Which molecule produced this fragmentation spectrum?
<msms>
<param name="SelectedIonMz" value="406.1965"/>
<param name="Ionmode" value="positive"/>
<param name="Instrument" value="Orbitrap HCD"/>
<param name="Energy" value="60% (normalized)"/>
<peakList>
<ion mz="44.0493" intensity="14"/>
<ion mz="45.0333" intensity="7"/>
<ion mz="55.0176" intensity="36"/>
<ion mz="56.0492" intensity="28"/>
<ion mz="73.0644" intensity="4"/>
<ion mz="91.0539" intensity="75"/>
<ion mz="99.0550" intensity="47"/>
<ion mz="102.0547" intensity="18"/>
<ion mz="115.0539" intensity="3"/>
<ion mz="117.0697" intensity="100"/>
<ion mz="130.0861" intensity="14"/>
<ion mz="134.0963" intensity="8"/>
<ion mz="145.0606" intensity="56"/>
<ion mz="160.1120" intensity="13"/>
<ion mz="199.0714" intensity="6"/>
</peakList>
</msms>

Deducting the [M+H]+ adduct from the precursor gives 406.1965 - 1.0073 = 405.1892 Da.
Accurate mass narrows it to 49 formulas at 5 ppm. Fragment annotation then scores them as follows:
C14H28N7O5P +0.7 ppm, 100%
C20H27N3O6 -1.9 ppm, 100%
C13H24FN9O5 +1.9 ppm, 100%
Coverage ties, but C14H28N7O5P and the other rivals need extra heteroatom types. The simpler C20H27N3O6 is right (-1.9 ppm; RDBE 9).
Peak-by-peak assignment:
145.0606 C5H9N2O3+, loss of C15H19NO3
117.0697 C9H9+, loss of C11H19N3O6
99.0550 C4H7N2O+, loss of C16H21NO5
91.0539 C7H7+, loss of C13H21N3O6; benzyl/tropylium
55.0176 C3H3O+, loss of C17H25N3O5
Structural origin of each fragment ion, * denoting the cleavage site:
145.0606 *N1C(=O)N(C)CC1C(=O)O
117.0697 *C(*)CCc1ccccc1
99.0550 *C1CN(C)C(=O)N1*
91.0539 *Cc1ccccc1
Chemical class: Organic acids and derivatives > Carboxylic acids and derivatives > Amino acids, peptides, and analogues
Identified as imidapril (C20H27N3O6); SMILES: CCOC(=O)C(CCc1ccccc1)NC(C)C(=O)N1C(=O)N(C)CC1C(=O)O
